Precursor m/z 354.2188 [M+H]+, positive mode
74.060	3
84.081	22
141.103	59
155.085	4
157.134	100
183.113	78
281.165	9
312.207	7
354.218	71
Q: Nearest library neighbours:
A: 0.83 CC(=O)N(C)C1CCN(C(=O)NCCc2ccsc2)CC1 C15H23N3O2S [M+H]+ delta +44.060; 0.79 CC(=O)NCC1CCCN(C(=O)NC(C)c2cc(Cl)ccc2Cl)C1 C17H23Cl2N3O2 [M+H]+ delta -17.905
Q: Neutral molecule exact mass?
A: 353.2103
Q: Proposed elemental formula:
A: C21H27N3O2
Q: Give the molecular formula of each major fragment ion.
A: 183.113 C9H15N2O2+, 157.134 C8H17N2O+, 141.103 C7H13N2O+
Q: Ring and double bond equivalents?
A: 10
Q: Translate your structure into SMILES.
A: CC(=O)N(C)C1CCN(C(=O)NCCc2cccc3ccccc23)CC1
Q: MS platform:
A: Bruker timsTOF Pro 2
Q: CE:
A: 20 eV
Q: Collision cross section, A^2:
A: 179.9
